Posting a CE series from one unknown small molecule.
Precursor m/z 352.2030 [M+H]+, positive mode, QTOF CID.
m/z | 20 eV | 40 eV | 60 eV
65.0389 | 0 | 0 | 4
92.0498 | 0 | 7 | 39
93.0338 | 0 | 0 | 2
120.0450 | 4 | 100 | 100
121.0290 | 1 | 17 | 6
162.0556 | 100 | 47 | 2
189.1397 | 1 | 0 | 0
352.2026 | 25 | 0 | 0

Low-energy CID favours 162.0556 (C9H8NO2+), whereas high-energy CID favours 120.0450 (C7H6NO+).
- Main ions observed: 162.0556 C9H8NO2+; 120.0450 C7H6NO+; 92.0498 C6H6N+
- Which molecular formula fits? C21H25N3O2
- Give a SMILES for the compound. CC(=O)Nc1ccc(C(=O)N2CCN(c3cccc(C)c3C)CC2)cc1
